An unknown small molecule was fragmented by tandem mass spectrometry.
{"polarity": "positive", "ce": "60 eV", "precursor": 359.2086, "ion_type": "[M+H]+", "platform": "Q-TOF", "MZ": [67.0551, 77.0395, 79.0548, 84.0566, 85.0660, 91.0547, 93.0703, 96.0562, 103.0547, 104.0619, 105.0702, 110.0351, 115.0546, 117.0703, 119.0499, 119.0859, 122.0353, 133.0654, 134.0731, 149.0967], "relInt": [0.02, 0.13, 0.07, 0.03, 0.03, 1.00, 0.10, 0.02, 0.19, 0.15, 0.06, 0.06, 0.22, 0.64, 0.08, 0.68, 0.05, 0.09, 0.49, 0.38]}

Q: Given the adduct [M+H]+, what is the neutral mass? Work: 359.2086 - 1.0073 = 358.2013 Da.
Taking C19H26N4O3 from the 44 candidates at 10 ppm (+2.3 ppm error, RDBE 9).
Interpretation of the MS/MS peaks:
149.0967 C10H13O+, loss of C9H14N4O2
134.0731 C7H8N3+, loss of C12H19NO3
119.0859 C9H11+, loss of C10H16N4O3
117.0703 C9H9+, loss of C10H18N4O3
91.0547 C7H7+, loss of C12H20N4O3; benzyl/tropylium
Likely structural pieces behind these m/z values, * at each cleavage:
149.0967 *CCc1cc(C)ccc1OC
119.0859 *CCc1cc(C)ccc1*
117.0703 *CCc1cc(C)ccc1*
91.0547 *c1ccc(C)cc1*
Annotation: COc1ccc(C)cc1CCNC(=O)Nc1cnn(CC2CCCO2)c1, C19H26N4O3
Note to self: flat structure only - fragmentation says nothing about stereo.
